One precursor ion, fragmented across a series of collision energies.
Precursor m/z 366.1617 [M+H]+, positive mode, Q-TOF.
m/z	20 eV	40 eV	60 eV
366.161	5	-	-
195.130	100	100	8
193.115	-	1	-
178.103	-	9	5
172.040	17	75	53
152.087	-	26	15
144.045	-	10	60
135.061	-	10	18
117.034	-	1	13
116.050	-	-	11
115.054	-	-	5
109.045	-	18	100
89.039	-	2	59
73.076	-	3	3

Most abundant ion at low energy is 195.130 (C11H16FN2+); at high energy it is 109.045 (C7H6F+).
1. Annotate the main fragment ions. 195.130 C11H16FN2+, 172.040 C10H6NO2+, 152.087 C9H11FN+, 144.045 C9H6NO+, 135.061 C9H8F+, 116.050 C8H6N+, 109.045 C7H6F+, 89.039 C7H5+
2. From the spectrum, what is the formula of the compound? C21H20FN3O2
3. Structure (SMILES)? O=C(c1c[nH]c(=O)c2ccccc12)N1CCNC(Cc2ccc(F)cc2)C1
